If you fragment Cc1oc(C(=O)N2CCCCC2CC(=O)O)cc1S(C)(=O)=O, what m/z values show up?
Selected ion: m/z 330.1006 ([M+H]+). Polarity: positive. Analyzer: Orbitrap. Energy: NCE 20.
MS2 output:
High [above 30% of base peak]: m/z 270.080
Mid [5-30%]: m/z 187.007 312.091 330.101
Low [below 5%]: m/z 84.081
